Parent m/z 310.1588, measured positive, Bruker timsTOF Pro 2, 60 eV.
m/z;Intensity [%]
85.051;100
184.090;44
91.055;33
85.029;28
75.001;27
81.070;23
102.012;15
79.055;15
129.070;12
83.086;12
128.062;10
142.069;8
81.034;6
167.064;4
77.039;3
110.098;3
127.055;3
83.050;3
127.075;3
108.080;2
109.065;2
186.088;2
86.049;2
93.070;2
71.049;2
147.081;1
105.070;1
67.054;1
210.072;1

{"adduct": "[M+H]+", "formula": "C15H23N3O2S", "smiles": "O=C(CCC1CCCO1)Nc1nnc(C2CCCCC2)s1"}
